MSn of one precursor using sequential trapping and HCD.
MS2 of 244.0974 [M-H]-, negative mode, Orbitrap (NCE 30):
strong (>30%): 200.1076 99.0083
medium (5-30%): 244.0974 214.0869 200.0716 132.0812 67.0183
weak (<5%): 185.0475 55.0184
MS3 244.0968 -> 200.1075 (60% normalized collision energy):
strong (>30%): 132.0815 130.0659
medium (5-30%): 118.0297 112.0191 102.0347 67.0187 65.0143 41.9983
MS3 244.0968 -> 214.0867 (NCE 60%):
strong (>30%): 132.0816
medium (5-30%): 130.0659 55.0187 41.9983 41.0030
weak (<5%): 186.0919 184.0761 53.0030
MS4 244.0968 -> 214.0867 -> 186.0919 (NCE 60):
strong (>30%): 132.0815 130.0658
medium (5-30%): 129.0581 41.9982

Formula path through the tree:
C14H14NO3- -(CO2)-> C13H14NO-
C14H14NO3- -(CH2O)-> C13H12NO2- -(CO)-> C12H12NO-
Identify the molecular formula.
C14H15NO3
Which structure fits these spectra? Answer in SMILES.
O=C(O)C1CC(=O)N(c2ccc3c(c2)CCC3)C1
Give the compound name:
1-(2,3-dihydro-1H-inden-5-yl)-5-oxopyrrolidine-3-carboxylic acid
